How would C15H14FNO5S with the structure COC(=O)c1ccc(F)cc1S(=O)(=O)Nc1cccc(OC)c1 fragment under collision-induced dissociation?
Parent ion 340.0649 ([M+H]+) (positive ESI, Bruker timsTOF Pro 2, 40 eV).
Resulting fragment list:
216.9974 90 C8H6FO4S+
153.0339 100
138.0563 65
123.0684 40 C7H9NO+
123.0252 29 C7H4FO+
97.0453 19 C6H6F+
95.0300 34 C6H4F+
94.0634 20 C6H8N+
Collision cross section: 166.7
